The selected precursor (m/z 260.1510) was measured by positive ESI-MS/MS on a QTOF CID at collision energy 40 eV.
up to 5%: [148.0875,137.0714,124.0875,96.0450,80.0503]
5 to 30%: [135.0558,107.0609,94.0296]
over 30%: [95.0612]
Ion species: [M+H]+
Formulas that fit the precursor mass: C13H17N5O (+1.6 ppm), C8H17F4N5 (+6.6 ppm), C7H19F2N5O3 (-7.2 ppm); 8 CHNOPSFCl formulas within 10 ppm
Predicted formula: C13H17N5O
Main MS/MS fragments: 135.0558 C7H7N2O+; 107.0609 C6H7N2+; 95.0612 C5H7N2+
Functional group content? amide; pyrazole; pyrimidine
Deduced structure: Cc1ncc(C(=O)N(C)Cc2cnn(C)c2)c(C)n1
What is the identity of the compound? N,2,4-trimethyl-N-[(1-methyl-1H-pyrazol-4-yl)methyl]pyrimidine-5-carboxamide
